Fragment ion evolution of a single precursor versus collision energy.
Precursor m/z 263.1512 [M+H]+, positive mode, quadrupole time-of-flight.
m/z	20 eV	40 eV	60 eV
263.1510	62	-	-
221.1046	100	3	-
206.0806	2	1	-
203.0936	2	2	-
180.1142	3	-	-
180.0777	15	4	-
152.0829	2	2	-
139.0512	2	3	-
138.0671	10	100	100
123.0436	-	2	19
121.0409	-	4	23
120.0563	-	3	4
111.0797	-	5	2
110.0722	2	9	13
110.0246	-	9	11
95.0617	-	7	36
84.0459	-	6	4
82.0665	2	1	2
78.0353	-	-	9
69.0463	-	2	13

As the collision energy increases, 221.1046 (C10H13N4O2+) gives way to 138.0671 (C6H8N3O+) as the dominant ion.
Q: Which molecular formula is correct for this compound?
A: C13H18N4O2
Q: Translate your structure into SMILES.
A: c1(C)nn(C(C)C)c(C)c1NC(=O)c1cc(C)on1
